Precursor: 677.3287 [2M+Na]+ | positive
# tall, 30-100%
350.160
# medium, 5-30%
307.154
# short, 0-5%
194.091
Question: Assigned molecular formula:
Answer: C17H21N5O2
Question: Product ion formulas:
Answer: 307.154 C16H20N4NaO+
Question: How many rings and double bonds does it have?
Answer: 10
Question: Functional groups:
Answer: amide; urea; benzene ring; pyrrolidine; pyrazole
Question: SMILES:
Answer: CN(Cc1cc(-c2ccccc2)[nH]n1)C(=O)C1CCCN1C(N)=O
Question: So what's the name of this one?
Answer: (2S)-N2-methyl-N2-[(5-phenyl-1H-pyrazol-3-yl)methyl]pyrrolidine-1,2-dicarboxamide
Question: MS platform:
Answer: Bruker timsTOF Pro 2
Question: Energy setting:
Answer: 60 eV
Question: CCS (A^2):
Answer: 250.1
